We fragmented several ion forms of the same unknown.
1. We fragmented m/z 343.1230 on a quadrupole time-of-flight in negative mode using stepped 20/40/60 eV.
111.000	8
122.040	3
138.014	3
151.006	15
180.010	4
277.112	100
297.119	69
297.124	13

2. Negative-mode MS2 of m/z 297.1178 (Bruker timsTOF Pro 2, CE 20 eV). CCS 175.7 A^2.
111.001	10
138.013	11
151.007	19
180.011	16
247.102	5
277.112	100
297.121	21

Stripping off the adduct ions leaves 298.1248 from 343.1230 as [M+HCOO]-, 298.1251 from 297.1178 as [M-H]-.
- Predicted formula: C15H20ClFN2O
- What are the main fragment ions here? from the [M+HCOO]- precursor, 297.119 C15H19ClFN2O-, 277.112 C15H18ClN2O-, 151.006 C7H4ClN2-, 122.040 C7H5FN-
- Structure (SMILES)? CC1CCC(NC(=O)CNc2ccc(Cl)cc2F)CC1
- What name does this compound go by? 2-[(4-chloro-2-fluorophenyl)amino]-N-(4-methylcyclohexyl)acetamide
